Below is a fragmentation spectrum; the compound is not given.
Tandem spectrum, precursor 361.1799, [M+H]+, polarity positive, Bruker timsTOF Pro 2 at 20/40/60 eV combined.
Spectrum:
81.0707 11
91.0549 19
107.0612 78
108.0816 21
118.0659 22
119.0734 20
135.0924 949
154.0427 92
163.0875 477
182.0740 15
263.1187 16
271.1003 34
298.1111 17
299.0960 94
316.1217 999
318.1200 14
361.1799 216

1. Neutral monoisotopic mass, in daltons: 360.1717
2. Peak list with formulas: 316.1217 C17H19ClN3O+, 299.0960 C17H16ClN2O+, 163.0875 C9H11N2O+, 154.0427 C8H9ClN+, 135.0924 C8H11N2+
3. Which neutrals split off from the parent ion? C2H7N (dimethylamine or ethylamine) to 316.1217
4. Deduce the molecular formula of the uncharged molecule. C19H25ClN4O
5. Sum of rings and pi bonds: 9
6. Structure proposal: CN(C)C(CNC(=O)Cc1n[nH]c2c1CCCC2)c1ccccc1Cl
